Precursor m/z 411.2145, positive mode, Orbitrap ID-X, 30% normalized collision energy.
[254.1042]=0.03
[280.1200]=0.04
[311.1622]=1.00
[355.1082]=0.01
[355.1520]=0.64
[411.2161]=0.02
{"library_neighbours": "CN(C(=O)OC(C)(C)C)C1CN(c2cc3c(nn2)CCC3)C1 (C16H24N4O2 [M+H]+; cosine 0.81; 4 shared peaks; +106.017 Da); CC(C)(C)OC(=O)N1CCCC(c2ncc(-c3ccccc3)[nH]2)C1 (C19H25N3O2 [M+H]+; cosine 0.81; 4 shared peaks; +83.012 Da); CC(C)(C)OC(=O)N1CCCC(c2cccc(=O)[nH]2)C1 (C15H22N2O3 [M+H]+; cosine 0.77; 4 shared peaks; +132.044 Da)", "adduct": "[M+H]+", "candidate_formulas": "C18H32F6OS (-1.4 ppm), C21H26N6O3 (+1.4 ppm), C15H28F2N6O5 (-4.1 ppm), C11H24F6N10 (-4.2 ppm), C16H26F4N6O2 (+4.6 ppm); 49 CHNOPSFCl formulas within 5 ppm", "formula": "C21H26N6O3", "neutral_losses": "C4H8 (butene) to 355.1520; C5H8O2 (a Boc group, as isobutene + CO2) to 311.1622", "smiles": "CN(CCNc1ccc2ncc(-c3ccc(C(N)=O)cc3)n2n1)C(=O)OC(C)(C)C"}
